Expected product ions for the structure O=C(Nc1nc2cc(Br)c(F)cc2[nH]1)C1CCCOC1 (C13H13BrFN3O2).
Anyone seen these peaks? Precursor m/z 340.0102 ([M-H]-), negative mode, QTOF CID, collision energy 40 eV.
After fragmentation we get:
78.920	6
148.032	7
227.958	100
